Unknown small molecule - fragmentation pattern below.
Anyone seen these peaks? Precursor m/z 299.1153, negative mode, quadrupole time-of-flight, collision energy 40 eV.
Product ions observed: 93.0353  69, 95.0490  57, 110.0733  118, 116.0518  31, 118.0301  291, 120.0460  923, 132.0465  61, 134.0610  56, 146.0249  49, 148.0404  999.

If [M-H]- is correct, the neutral compound is 299.1153 + 1.0073 = 300.1226 Da.
Mass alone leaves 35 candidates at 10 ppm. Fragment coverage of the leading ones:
C15H16N4O3 +1.1 ppm, 100%
C12H17FN4O4 -2.7 ppm, 100%
C10H17ClN8O +4.0 ppm, 100%
Rather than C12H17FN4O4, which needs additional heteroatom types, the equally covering C15H16N4O3 is selected (+1.1 ppm, RDBE 10).
Given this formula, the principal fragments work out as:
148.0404 C8H6NO2-, loss of C7H9N3O
132.0465 C8H6NO-, loss of C7H9N3O2
120.0460 C7H6NO-, loss of C8H9N3O2
118.0301 C7H4NO-, loss of C8H11N3O2
110.0733 C5H8N3-, loss of C10H7NO3
95.0490 C6H7O-, loss of C9H8N4O2
93.0353 C6H5O-, loss of C9H10N4O2
Here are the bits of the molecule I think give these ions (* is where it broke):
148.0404 *N1C(=O)COc2ccccc21
110.0733 *Nc1cc(C)nn1C
95.0490 *Oc1ccccc1*
93.0353 *Oc1ccccc1*
What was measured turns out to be Cc1cc(NC(=O)CN2C(=O)COc3ccccc32)n(C)n1, i.e. C15H16N4O3.
